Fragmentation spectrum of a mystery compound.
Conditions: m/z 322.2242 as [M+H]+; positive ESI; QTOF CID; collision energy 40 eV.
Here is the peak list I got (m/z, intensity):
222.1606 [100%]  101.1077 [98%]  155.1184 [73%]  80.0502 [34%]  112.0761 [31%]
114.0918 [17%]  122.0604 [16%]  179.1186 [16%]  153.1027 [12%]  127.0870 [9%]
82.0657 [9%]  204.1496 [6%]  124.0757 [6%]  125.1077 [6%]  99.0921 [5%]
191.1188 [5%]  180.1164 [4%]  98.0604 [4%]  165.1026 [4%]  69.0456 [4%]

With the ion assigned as [M+H]+, the free molecule has mass 322.2242 - 1.0073 = 321.2169.
11 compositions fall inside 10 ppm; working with C16H27N5O2 (+1.4 ppm; RDBE 6).
Fragment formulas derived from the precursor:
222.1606 C12H20N3O+, loss of C4H8N2O
155.1184 C8H15N2O+, loss of C8H13N3O
112.0761 C6H10NO+, loss of C10H18N4O
101.1077 C5H13N2+, loss of C11H15N3O2
80.0502 C5H6N+, loss of C11H22N4O2
Rough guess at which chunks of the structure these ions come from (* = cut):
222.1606 *C1CC(*)N(CCC(=O)N2CCN(C)CC2)C1
155.1184 *CCC(=O)N1CCN(C)CC1
112.0761 *CN1CC(OC)CC1*
101.1077 *N1CCN(C)CC1
Final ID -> COC1CC(c2ncc[nH]2)N(CCC(=O)N2CCN(C)CC2)C1 | C16H27N5O2
